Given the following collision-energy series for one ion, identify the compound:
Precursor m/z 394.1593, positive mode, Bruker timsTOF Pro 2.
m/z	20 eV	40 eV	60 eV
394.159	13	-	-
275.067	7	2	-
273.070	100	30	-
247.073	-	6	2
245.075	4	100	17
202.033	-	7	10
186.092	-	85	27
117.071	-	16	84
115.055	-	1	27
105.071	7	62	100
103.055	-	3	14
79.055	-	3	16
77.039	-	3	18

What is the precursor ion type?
[M+H]+
Which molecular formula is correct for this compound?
C22H23N3O2S
Please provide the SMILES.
Cc1c(-c2ccccc2)[nH]c(SC(C)C(=O)NC(C)c2ccccc2)nc1=O
